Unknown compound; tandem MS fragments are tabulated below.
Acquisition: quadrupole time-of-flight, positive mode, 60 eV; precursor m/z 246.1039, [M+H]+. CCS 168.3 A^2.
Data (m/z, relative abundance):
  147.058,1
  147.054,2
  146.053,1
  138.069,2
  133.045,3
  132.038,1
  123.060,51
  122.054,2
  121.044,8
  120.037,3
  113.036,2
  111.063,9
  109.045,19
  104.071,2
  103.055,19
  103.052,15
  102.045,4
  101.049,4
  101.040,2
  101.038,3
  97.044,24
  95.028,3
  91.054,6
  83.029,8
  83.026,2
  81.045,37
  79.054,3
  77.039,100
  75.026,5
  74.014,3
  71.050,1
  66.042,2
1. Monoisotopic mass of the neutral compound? 245.0964
2. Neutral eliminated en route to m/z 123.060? C5H5N3O
3. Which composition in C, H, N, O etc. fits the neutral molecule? C13H12FN3O
4. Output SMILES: Cc1cc(CNC(=O)c2cnccn2)ccc1F
5. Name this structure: N-[(4-fluoro-3-methylphenyl)methyl]pyrazine-2-carboxamide
